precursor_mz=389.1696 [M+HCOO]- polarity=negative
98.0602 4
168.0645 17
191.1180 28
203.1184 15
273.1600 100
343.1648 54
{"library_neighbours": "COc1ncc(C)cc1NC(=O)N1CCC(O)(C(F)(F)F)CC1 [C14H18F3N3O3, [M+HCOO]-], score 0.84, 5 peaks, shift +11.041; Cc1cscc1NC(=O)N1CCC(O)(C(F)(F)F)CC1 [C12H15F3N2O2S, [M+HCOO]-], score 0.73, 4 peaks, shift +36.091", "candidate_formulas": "C17H23F3N2O2 (+0.7 ppm), C22H26ClF (+2.0 ppm), C12H24ClF3N6 (+3.2 ppm); 49 CHNOPSFCl formulas within 10 ppm", "formula": "C17H23F3N2O2", "neutral_losses": "CH2O2 (formic acid from the adduct) to 343.1648", "groups": "alcohol; urea; benzene ring; piperidine; trifluoromethyl", "smiles": "CCCC(NC(=O)N1CCC(O)(C(F)(F)F)CC1)c1ccccc1", "instrument": "Bruker timsTOF Pro 2", "collision_energy": "20 eV", "ccs": "196.4"}
